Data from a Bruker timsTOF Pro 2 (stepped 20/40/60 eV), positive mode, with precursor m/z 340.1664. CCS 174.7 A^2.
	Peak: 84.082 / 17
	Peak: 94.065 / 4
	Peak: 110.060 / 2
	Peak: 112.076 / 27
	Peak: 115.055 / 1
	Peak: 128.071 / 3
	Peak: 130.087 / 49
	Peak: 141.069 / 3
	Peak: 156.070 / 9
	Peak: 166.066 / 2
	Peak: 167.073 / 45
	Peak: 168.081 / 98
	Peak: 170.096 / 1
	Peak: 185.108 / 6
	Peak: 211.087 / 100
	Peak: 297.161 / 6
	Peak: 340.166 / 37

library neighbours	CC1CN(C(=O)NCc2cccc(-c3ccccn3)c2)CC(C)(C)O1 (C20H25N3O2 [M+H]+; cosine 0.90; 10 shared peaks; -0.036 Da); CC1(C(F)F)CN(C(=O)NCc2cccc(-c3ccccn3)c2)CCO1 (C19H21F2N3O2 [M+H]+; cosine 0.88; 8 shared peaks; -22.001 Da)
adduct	[M+H]+
formula	C19H21N3O3
diagnostic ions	84.082 = tetrahydropyridinium (piperidine type)
smiles	O=C(O)C1CCN(C(=O)NCc2cccc(-c3ccccn3)c2)CC1
name	1-({[3-(pyridin-2-yl)phenyl]methyl}carbamoyl)piperidine-4-carboxylic acid
